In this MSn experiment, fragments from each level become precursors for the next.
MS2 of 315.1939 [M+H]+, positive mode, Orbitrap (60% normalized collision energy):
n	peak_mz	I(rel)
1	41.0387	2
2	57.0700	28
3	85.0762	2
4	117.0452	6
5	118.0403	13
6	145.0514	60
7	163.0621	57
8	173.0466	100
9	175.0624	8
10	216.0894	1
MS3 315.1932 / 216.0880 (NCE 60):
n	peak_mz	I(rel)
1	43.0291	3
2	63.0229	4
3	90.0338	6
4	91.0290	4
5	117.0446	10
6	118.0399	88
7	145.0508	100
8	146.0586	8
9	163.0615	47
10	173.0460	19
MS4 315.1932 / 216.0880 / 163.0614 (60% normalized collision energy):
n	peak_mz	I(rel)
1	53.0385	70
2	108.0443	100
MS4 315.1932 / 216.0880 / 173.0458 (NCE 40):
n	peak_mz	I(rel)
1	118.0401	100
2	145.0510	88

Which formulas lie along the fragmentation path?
C16H23N6O+, minus C6H13N gives C10H10N5O+, minus C3H3N gives C7H7N4O+
C16H23N6O+, minus C6H13N gives C10H10N5O+, minus C2H5N gives C8H5N4O+
What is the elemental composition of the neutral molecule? C16H22N6O
Molecular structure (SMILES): CC(C)(C)N1CCN(C(=O)c2ccc(-c3nc[nH]n3)nc2)CC1
